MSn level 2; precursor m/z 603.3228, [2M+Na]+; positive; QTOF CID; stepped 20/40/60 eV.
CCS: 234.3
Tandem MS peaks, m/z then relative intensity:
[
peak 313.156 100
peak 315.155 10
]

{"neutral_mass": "290.1664", "formula": "C13H26N2O3S"}
